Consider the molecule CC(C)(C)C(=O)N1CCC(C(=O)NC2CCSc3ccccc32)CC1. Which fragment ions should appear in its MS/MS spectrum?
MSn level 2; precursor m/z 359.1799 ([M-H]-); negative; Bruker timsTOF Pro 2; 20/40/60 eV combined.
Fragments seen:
- intense (>30%): 136.0230 [C7H6NS-], 331.1495 [C18H23N2O2S-], 359.1803 [C20H27N2O2S-]
- moderate (5-30%): 109.0126 [C6H5S-], 134.0072 [C7H4NS-], 164.0535 [C9H10NS-]
Collision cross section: 193.8
